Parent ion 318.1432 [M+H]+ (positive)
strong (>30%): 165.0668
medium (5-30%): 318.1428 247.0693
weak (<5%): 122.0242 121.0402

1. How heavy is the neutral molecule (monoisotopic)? 317.1351
2. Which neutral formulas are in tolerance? C11H20ClN7O2 (-2.5 ppm), C14H18F3N3O2 (+2.6 ppm), C12H23F3NO3P (-2.7 ppm); 38 CHNOPSFCl formulas within 10 ppm
3. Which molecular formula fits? C14H18F3N3O2
4. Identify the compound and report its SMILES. CC1(C)CN(CC(F)(F)F)CCN1C(=O)c1cccc(=O)[nH]1
5. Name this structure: 6-[2,2-dimethyl-4-(2,2,2-trifluoroethyl)piperazine-1-carbonyl]-1,2-dihydropyridin-2-one
6. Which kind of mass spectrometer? Bruker timsTOF Pro 2
7. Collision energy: 20 eV
8. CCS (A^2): 166.7
